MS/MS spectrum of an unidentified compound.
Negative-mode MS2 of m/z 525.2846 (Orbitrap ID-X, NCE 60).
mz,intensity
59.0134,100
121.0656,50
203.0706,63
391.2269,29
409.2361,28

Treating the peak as [M-H]- leaves a neutral of 525.2846 + 1.0073 = 526.2919 Da.
Of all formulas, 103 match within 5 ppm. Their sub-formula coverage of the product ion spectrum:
C25H43N4O6P -0.3 ppm, 100%
C32H43FO3S +0.3 ppm, 100%
C24H39FN6O6 +0.7 ppm, 100%
C31H42O7 -2.2 ppm, 100%
Result: C31H42O7 (-2.2 ppm, RDBE 11). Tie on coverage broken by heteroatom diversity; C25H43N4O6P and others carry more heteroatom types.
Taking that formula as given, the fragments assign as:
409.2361 C26H33O4-, loss of C5H8O3
391.2269 C26H31O3-, loss of C5H10O4
203.0706 C12H11O3-, loss of C19H30O4
121.0656 C8H9O-, loss of C23H32O6
59.0134 C2H3O2-, loss of C29H38O5; acetate or sugar cross-ring ion
Class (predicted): Steroid esters
Organism(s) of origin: Chaetomidium setosum, Cephalosporium caerulens
Annotated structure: Helvolinic acid (C31H42O7), C1=CC(=O)C(C)C2C(O)C(=O)C3(C)C(CCC4C(=C(CCC=C(C)C)C(=O)O)C(OC(C)=O)CC43C)C12C
